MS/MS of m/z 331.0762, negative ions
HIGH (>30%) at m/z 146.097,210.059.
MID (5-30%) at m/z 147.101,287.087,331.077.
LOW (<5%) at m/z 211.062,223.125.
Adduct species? [M-H]-. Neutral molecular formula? C16H16N2O4S. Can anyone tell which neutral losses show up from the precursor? CO2 (carbon dioxide) to 287.087. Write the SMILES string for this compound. CC1(C)CN(S(=O)(=O)c2cc(C(=O)O)ccn2)c2ccccc21. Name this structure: 2-[(3,3-dimethyl-2,3-dihydro-1H-indol-1-yl)sulfonyl]pyridine-4-carboxylic acid. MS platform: Bruker timsTOF Pro 2. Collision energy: 20/40/60 eV combined. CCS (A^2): 178.5.
